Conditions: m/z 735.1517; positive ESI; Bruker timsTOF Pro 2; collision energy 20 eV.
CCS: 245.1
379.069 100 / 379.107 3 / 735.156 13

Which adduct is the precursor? [2M+Na]+. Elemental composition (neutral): C16H15F3N2O2S. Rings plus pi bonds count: 9.
